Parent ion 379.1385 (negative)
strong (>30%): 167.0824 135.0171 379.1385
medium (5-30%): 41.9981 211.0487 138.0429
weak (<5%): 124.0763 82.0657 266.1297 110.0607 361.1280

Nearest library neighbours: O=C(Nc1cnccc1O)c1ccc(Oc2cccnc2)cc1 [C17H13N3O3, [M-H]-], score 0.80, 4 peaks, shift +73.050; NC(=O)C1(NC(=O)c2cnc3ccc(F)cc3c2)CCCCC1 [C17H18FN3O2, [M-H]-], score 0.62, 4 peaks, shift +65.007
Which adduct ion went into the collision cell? [M-H]-
What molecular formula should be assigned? C18H19F3N4O2
Ion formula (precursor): C18H18F3N4O2-
Which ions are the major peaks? 211.0487 C10H6F3N2-, 167.0824 C8H11N2O2-, 138.0429 C6H6N2O2-, 135.0171 C4H2F3N2-, 41.9981 CNO-
Molecular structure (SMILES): CNC(=O)C1(NC(=O)c2cccc(-n3nccc3C(F)(F)F)c2)CCCC1
Instrument: Orbitrap ID-X
CE: stepped or merged NCE 20/30/45/60
